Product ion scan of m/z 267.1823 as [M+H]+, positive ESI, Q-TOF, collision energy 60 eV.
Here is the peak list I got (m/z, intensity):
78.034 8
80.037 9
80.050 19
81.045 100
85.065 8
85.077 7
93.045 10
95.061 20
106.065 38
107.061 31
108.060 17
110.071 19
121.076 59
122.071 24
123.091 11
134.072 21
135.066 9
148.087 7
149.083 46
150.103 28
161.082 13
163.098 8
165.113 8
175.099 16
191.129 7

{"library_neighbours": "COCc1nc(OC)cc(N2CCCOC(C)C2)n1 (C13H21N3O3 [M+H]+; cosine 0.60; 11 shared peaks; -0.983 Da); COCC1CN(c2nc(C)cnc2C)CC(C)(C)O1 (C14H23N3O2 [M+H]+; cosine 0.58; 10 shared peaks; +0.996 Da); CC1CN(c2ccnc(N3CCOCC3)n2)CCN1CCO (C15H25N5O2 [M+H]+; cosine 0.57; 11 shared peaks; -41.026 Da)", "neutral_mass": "266.1743", "formula": "C13H22N4O2", "smiles": "COC1CC(N(C)c2cc(NCC(C)O)ncn2)C1"}
